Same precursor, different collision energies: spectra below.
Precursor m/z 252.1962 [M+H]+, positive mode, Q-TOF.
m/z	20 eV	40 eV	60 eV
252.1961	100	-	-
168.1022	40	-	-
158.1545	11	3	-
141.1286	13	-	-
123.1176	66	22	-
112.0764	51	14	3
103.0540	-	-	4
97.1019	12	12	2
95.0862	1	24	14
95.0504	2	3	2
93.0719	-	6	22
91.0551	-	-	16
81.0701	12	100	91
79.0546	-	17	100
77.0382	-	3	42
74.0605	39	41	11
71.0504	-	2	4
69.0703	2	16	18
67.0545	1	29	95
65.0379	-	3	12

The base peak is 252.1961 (C15H26NO2+) when the collision energy is low and 79.0546 (C6H7+) when it is high.
{"formula": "C15H25NO2", "smiles": "CC(C)(C)C1CC(NC(=O)C2CC=CC2)CCO1"}
